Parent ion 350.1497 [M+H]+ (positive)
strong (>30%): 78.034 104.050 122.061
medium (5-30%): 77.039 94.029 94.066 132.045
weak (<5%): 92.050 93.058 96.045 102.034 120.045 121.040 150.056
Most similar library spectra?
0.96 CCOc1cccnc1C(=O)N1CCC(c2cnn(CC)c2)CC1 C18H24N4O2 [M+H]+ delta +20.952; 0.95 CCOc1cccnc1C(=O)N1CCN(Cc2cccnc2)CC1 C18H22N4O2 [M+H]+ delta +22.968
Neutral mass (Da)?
349.1413
Anyone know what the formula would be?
C15H19F4N3O2
Structure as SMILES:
CCOc1cccnc1C(=O)N1CCN(CC(F)(F)C(F)F)CC1
Instrument:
Bruker timsTOF Pro 2
Energy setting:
60 eV
CCS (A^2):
176.7
